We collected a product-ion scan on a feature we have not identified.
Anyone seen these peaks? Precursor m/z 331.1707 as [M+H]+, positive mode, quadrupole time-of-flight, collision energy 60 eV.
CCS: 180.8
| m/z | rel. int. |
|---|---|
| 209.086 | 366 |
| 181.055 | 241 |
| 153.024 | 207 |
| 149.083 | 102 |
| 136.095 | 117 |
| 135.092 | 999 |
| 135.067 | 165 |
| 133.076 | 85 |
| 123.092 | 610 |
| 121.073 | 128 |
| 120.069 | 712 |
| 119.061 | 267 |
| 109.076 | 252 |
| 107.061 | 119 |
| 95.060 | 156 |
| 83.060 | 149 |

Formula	C16H22N6S
Smiles	Cn1ccnc1C1CCN(c2cc(N3CCSCC3)ncn2)C1
Name	4-{6-[3-(1-methyl-1H-imidazol-2-yl)pyrrolidin-1-yl]pyrimidin-4-yl}thiomorpholine
